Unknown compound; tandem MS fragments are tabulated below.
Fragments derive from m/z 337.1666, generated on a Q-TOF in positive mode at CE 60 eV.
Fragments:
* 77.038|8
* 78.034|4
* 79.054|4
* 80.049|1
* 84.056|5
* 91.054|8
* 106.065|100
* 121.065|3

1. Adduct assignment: [M+H]+
2. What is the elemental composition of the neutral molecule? C19H20N4O2
3. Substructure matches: amide; methoxy; benzene ring; pyridine; pyrazole
4. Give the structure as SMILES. COc1ccccc1CC(=O)Nc1ccn(CCc2ccncc2)n1
